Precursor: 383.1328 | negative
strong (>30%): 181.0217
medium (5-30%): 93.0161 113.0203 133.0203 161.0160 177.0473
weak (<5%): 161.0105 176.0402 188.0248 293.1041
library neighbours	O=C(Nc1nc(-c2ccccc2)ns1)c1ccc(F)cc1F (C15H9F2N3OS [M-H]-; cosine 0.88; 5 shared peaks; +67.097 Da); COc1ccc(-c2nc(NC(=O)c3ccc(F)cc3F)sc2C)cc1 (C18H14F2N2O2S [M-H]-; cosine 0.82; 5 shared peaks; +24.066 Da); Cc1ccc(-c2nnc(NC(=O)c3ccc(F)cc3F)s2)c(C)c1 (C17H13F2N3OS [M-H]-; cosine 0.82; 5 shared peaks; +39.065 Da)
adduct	[M-H]-
formula	C20H18F2N4O2
precursor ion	C20H17F2N4O2-
fragments	181.0217 C8H3F2N2O-, 177.0473 C9H6FN2O-, 161.0160 C8H2FN2O-, 133.0203 C7H2FN2-, 113.0203 C6H3F2-
smiles	CC(=O)Nc1cccc2c1CCN(Cc1noc(-c3ccc(F)cc3F)n1)C2
instrument	Bruker timsTOF Pro 2
collision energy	40 eV
ccs	194.2
